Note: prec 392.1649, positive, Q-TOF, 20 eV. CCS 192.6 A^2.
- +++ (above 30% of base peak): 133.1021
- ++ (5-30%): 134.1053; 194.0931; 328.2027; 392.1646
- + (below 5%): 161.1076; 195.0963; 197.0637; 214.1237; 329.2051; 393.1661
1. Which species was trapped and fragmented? [M+H]+
2. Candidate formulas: C11H27ClFN7O3S (+1.9 ppm), C19H25N3O4S (+2.7 ppm), C15H18F5N7 (+8.3 ppm); 105 CHNOPSFCl formulas within 10 ppm
3. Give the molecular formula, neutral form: C19H25N3O4S
4. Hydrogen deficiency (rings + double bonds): 9
5. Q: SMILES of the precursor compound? Cc1cc(C(=O)N2CCN(S(=O)(=O)c3c(C)c(C)cc(C)c3C)CC2)on1
